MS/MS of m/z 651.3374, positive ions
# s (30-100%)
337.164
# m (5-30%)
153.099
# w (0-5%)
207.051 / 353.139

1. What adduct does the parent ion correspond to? [2M+Na]+
2. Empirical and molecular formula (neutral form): C17H22N4O2
3. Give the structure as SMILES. c1cc(CNC(=O)NCC2CN(C)CCO2)cc2cccnc12
4. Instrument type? Bruker timsTOF Pro 2
5. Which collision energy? 40 eV
6. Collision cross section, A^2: 243.5
